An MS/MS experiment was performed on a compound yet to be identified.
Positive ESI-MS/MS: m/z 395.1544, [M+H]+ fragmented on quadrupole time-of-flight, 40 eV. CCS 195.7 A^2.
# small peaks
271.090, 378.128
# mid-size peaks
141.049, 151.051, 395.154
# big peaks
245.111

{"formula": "C21H22N4O2S", "smiles": "Cc1n[nH]c(=O)c(C(=O)N(C)c2nc3c(s2)CC(c2ccccc2)CC3)c1C"}
